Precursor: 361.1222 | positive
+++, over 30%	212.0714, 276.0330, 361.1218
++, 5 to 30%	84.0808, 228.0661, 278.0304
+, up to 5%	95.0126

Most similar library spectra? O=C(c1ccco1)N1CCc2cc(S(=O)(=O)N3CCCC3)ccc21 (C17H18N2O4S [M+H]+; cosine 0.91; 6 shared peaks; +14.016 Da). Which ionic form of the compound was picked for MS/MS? [M+H]+. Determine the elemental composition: C18H20N2O4S. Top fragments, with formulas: 276.0330 C13H10NO4S+; 212.0714 C13H10NO2+; 84.0808 C5H10N+. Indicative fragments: 84.0808 = tetrahydropyridinium (piperidine type). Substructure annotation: amide, sulfonamide, benzene ring, piperidine, furan. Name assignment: 1-(furan-2-carbonyl)-5-(piperidine-1-sulfonyl)-2,3-dihydro-1H-indole. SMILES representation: O=C(c1ccco1)N1CCc2cc(S(=O)(=O)N3CCCCC3)ccc21. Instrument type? Bruker timsTOF Pro 2. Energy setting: 20 eV. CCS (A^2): 185.5.
